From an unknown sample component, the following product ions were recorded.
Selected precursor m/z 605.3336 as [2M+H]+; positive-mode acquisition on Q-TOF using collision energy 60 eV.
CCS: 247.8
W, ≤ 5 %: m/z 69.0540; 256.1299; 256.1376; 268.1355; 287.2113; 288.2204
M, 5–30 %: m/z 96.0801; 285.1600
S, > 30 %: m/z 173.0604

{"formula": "C17H22N2O3", "smiles": "Cc1cc2occ(C(=O)N3CCC(O)(CN)CC3)c2cc1C"}
